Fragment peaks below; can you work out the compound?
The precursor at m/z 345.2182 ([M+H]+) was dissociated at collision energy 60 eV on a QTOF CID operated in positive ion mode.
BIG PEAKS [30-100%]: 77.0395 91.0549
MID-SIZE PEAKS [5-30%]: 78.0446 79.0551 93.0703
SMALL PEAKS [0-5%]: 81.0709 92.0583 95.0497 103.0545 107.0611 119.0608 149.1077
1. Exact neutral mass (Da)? 344.2100
2. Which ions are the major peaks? 119.0608 C7H7N2+; 107.0611 C6H7N2+; 95.0497 C6H7O+; 93.0703 C7H9+; 91.0549 C7H7+; 81.0709 C6H9+; 79.0551 C6H7+; 77.0395 C6H5+
3. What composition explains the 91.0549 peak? C7H7+
4. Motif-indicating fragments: 77.0395 = phenyl
5. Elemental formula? C20H28N2O3
6. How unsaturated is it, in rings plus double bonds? 8
7. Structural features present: amide; aniline nitrogen; benzene ring; morpholine
8. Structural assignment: CC1CN(c2ccccc2NC(=O)C2CC23CCOCC3)CC(C)O1
9. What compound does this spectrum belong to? N-[2-(2,6-dimethylmorpholin-4-yl)phenyl]-6-oxaspiro[2.5]octane-1-carboxamide
